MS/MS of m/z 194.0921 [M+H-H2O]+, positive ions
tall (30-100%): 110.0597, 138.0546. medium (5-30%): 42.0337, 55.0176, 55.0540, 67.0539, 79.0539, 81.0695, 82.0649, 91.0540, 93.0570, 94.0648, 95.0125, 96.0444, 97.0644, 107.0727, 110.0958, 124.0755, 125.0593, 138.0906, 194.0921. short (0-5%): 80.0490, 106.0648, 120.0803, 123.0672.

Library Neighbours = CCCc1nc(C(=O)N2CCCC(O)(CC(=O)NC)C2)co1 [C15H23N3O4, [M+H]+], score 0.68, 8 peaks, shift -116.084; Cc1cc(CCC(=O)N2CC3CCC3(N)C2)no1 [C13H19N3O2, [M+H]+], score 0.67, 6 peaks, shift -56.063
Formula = C9H13N3O3
Fragments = 97.0644 C6H9O+, 79.0539 C6H7+, 67.0539 C5H7+, 55.0540 C4H7+, 55.0176 C3H3O+
Smiles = Cn1cc(C2OCCCC2C(=O)O)nn1
Instrument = Orbitrap ID-X
Collision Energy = NCE 30%
